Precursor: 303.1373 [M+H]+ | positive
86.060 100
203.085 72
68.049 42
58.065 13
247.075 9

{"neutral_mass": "302.1300", "formula": "C13H22N2O4S", "neutral_losses": "C4H8 (butene) to 247.075, C5H8O2 (a Boc group, as isobutene + CO2) to 203.085", "smiles": "CC(C)(C)OC(=O)N1CC(O)CC1C(=O)N1CCSC1", "instrument": "Orbitrap ID-X, MSn scans merged into one pseudo-MS2", "collision_energy": "stepped or merged NCE 15/20/40/60"}
